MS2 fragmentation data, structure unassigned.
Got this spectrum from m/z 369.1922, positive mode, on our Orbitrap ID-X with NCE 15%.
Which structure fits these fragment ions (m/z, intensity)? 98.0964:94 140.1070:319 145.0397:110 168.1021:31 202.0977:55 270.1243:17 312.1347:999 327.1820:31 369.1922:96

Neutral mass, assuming [M+H]+: 369.1922 - 1.0073 = 368.1849 Da.
Formula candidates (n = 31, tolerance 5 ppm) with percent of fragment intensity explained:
C20H24N4O3 +0.2 ppm, 100%
C13H24N10OS -1.6 ppm, 100%
C14H25N8O2P +3.0 ppm, 100%
Tied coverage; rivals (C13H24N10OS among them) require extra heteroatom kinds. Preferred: C20H24N4O3, +0.2 ppm, RDBE 11.
Major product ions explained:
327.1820 C18H23N4O2+, loss of ketene (C2H2O)
312.1347 C17H18N3O3+, loss of C3H7N
202.0977 C11H12N3O+, loss of C9H13NO2
145.0397 C8H5N2O+, loss of C12H20N2O2
140.1070 C8H14NO+, loss of C12H11N3O2
98.0964 C6H12N+, loss of C14H13N3O3
Explained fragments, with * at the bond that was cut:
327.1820 *NC(c1nc(-c2ccc(C(=O)NC3CC3)cc2)no1)C1CCCC1
312.1347 *C(=O)c1ccc(-c2noc(C(NC(C)=O)C3CCCC3)n2)cc1
145.0397 *c1ccc(-c2noc(*)n2)cc1
140.1070 *C(NC(C)=O)C1CCCC1
The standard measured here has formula C20H24N4O3 and structure CC(=O)NC(c1nc(-c2ccc(C(=O)NC3CC3)cc2)no1)C1CCCC1.
Stereoisomers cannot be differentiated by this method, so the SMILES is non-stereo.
